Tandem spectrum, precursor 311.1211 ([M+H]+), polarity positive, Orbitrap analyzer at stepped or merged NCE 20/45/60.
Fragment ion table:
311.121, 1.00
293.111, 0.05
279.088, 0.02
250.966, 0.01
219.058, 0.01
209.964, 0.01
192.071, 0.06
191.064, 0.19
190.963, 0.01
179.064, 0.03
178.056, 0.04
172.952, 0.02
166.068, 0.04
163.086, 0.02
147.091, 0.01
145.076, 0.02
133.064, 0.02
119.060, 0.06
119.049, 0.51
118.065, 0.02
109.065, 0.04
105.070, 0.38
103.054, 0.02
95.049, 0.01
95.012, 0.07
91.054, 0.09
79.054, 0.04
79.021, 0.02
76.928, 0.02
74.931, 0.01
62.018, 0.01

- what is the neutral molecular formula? C18H18N2OS
- Translate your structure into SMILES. Cc1ccc(C(=O)CSc2nc(C)c(C)c(C)c2C#N)cc1
- Annotated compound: 4,5,6-trimethyl-2-{[2-(4-methylphenyl)-2-oxoethyl]sulfanyl}nicotinonitrile
